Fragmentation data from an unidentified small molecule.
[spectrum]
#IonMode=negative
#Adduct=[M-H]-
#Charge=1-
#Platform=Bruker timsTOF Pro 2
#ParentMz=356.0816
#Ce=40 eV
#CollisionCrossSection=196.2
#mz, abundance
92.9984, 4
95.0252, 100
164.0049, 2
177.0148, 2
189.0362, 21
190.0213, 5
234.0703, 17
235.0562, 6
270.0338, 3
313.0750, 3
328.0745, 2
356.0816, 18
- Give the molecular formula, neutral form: C16H15N5O3S
- List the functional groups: amide; aniline nitrogen; benzene ring; morpholine; thiazole
- Identified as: N-[2-(morpholin-4-yl)-1,3-benzothiazol-6-yl]-6-oxo-1,6-dihydropyridazine-3-carboxamide
- Molecular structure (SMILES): O=C(Nc1ccc2nc(N3CCOCC3)sc2c1)c1ccc(=O)[nH]n1
